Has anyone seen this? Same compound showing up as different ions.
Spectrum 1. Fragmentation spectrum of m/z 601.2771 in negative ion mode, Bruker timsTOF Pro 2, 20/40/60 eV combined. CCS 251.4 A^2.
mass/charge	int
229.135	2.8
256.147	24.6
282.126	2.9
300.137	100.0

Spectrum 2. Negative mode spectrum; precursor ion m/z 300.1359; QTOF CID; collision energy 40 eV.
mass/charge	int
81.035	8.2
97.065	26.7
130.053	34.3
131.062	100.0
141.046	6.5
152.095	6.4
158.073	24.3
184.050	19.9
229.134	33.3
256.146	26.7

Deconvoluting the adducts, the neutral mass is 301.1422 from 601.2771 as [2M-H]-; 301.1432 from 300.1359 as [M-H]-.
1. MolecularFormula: C16H19N3O3
2. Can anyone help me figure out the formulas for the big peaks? from the [M-H]- precursor, 256.146 C15H18N3O-, 184.050 C10H6N3O-, 158.073 C9H8N3-, 97.065 C6H9O-, 81.035 C5H5O-
3. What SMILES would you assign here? CC(C)(CC(=O)O)CC(=O)Nc1cnn(-c2ccccc2)c1
